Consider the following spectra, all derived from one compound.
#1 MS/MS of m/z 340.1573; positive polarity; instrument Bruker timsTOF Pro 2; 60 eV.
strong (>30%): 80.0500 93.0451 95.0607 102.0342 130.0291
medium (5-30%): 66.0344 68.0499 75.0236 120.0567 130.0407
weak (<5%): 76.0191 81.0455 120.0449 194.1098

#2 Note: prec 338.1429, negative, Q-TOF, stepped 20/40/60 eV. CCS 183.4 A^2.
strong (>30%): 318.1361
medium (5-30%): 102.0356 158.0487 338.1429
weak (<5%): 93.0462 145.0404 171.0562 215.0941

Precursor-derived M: 339.1500 from 340.1573 as [M+H]+; 339.1502 from 338.1429 as [M-H]-.
What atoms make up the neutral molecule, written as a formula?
C18H18FN5O
Q: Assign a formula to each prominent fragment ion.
from the [M+H]+ precursor, 130.0291 C8H4NO+; 102.0342 C7H4N+; 95.0607 C5H7N2+; 93.0451 C5H5N2+; 80.0500 C5H6N+
Can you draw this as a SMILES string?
N#Cc1cccc(C(=O)NCC2CC(F)CN2Cc2cncnc2)c1
